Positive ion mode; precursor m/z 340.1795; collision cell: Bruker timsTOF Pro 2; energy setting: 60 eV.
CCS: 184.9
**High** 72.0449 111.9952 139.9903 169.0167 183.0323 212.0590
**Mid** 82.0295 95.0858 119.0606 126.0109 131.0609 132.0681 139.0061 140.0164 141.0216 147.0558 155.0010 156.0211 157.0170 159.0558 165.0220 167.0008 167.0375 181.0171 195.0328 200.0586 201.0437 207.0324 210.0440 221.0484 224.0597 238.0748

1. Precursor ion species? [M+H]+
2. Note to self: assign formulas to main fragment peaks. 212.0590 C9H11ClN3O+, 183.0323 C8H8ClN2O+, 169.0167 C7H6ClN2O+, 111.9952 C5H3ClN+, 72.0449 C3H6NO+
3. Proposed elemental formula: C17H26ClN3O2
4. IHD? 6
5. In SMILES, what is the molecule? CN(C)C(=O)c1cnc(N2CCC(C(C)(C)C)C(O)C2)c(Cl)c1
